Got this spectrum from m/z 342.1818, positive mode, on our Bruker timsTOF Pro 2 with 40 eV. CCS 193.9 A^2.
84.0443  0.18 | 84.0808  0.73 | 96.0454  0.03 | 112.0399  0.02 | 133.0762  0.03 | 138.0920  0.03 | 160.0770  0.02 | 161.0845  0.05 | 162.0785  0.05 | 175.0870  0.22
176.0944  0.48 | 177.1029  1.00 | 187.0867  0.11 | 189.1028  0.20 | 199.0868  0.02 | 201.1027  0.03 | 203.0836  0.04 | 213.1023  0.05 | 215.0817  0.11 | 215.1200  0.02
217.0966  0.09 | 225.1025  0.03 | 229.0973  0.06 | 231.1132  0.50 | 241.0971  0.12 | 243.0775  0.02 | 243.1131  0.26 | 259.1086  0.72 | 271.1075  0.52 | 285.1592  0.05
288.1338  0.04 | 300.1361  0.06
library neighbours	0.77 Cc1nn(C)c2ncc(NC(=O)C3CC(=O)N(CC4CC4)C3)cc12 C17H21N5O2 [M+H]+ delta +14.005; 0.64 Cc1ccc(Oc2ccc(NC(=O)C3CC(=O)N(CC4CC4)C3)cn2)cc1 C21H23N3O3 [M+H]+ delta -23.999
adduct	[M+H]+
neutral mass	341.1739
candidate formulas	C19H23N3O3 (+1.7 ppm), C14H23F4N3O2 (+5.5 ppm), C14H32ClN3S2 (+5.6 ppm), C14H29FNO5P (-6.5 ppm), C16H27N3O3S (-8.2 ppm); 40 CHNOPSFCl formulas within 10 ppm
formula	C19H23N3O3
fragments	259.1086 C14H15N2O3+; 177.1029 C10H13N2O+; 84.0808 C5H10N+
groups	amide, lactam, benzene ring
smiles	C1CC1CN1CC(C(=O)Nc2ccc3c(c2)CCC(=O)N3C)CC1=O
